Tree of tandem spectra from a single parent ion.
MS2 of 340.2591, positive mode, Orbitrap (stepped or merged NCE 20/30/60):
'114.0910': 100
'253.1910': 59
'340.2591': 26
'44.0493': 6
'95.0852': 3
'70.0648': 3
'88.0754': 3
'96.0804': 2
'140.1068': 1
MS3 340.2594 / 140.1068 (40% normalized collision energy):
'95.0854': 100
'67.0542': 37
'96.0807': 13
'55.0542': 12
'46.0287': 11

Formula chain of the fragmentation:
C18H34N3O3+, minus C10H20N2O2 gives C8H14NO+
Adduct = [M+H]+
Formula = C18H33N3O3
Smiles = O=C(CN1CCCC1CO)NCC1(N2CCOCC2)CCCCC1
